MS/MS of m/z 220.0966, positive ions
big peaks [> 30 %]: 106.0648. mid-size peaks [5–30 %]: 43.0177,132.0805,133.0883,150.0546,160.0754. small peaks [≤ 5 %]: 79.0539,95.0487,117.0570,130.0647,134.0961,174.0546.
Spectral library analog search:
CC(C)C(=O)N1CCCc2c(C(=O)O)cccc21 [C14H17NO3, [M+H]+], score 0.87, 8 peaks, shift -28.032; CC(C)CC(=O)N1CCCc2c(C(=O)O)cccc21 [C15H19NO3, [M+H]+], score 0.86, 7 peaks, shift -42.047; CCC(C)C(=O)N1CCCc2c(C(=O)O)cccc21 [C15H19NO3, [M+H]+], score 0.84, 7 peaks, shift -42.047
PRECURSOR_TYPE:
[M+H]+
Formula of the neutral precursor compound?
C12H13NO3
Major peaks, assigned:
150.0546 C8H8NO2+, 133.0883 C9H11N+, 132.0805 C9H10N+, 106.0648 C7H8N+, 43.0177 C2H3O+
What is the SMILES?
CC(=O)N1CCCc2cc(C(=O)O)ccc21
MS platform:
Orbitrap ID-X
Energy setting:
60% (normalized)
